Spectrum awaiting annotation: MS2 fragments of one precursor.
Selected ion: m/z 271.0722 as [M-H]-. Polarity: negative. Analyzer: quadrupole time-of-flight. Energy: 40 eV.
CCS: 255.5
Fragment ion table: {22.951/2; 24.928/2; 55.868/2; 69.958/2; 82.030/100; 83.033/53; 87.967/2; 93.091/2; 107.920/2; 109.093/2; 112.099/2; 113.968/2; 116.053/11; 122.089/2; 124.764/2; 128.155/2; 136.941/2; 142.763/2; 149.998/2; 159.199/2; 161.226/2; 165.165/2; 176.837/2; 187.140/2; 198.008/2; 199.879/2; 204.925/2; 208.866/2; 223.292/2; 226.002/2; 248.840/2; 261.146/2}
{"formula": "C14H12N2O4", "smiles": "Cc1cc(C(=O)N2CC(C(=O)O)c3ccccc32)no1", "name": "1-(5-methyl-1,2-oxazole-3-carbonyl)-2,3-dihydro-1H-indole-3-carboxylic acid"}
